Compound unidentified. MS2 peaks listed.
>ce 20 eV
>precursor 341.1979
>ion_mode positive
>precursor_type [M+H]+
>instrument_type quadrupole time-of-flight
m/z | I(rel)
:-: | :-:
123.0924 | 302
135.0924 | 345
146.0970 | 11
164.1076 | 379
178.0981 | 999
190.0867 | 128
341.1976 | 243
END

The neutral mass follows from [M+H]+ as 341.1979 - 1.0073 = 340.1906 Da.
Filtering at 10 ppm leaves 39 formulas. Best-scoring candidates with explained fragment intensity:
C12H24N10S 0.0 ppm, 100%
C19H24N4O2 +2.1 ppm, 100%
C15H20N10 +9.9 ppm, 100%
NOTE: C19H24N4O2 and C15H20N10 tie on coverage -> reporting C19H24N4O2 (+2.1 ppm, RDBE 10)
Proposed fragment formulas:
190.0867 C11H12NO2+, loss of C8H13N3
178.0981 C9H12N3O+, loss of C10H13NO
164.1076 C10H14NO+, loss of C9H11N3O
135.0924 C8H11N2+, loss of C11H14N2O2
123.0924 C7H11N2+, loss of C12H14N2O2
Fragment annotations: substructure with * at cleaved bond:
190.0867 *C(=O)N1CCc2ccccc2C1CO
178.0981 *C(=O)NCc1cccnc1N(C)C
164.1076 *N1CCc2ccccc2C1CO
135.0924 *Cc1cccnc1N(C)C
Note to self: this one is CN(C)c1ncccc1CNC(=O)N1CCc2ccccc2C1CO, C19H24N4O2.
